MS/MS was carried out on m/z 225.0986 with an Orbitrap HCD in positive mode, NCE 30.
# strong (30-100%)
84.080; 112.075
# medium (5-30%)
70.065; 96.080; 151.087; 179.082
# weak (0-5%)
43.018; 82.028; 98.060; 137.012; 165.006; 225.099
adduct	[M+H]+
precursor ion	C9H13N4O3+
fragments	112.075 C6H10NO+; 84.080 C5H10N+; 70.065 C4H8N+
diagnostic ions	70.065 = pyrrolinium (proline/pyrrolidine immonium)
formula	C9H12N4O3
smiles	O=C(O)c1cn(CC(=O)N2CCCC2)nn1
